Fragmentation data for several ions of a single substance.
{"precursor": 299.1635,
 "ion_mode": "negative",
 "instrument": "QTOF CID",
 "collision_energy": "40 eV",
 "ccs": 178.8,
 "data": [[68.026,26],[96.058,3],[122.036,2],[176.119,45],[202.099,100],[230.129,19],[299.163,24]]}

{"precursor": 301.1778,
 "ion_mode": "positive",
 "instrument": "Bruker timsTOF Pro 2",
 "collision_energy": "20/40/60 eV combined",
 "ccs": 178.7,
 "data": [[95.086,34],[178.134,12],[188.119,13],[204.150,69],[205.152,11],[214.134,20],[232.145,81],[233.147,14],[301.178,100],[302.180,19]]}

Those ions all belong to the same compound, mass 300.1708 from 299.1635 as [M-H]-, 300.1705 from 301.1778 as [M+H]+.
Q: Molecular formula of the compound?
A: C15H20N6O
Q: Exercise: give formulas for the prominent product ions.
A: from the [M-H]- precursor, 230.129 C13H16N3O-; 202.099 C11H12N3O-; 176.119 C10H14N3-; 68.026 C2H2N3-
Q: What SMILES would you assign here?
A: CC(C(=O)Nc1cc(C2CC3CCC2C3)[nH]n1)n1cncn1
